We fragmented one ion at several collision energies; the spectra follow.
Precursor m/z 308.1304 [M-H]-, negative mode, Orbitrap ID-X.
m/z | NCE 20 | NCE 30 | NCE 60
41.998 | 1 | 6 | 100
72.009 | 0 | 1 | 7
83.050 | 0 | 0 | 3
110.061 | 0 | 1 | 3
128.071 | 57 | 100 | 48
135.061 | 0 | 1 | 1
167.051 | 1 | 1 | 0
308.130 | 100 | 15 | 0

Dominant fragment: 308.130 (C16H19FNO4-) at low energy, 41.998 (CNO-) at high energy.
FORMULA	C16H20FNO4
SMILES	c1c(F)cccc1CC(CNC(=O)C1CCCCO1)C(=O)O
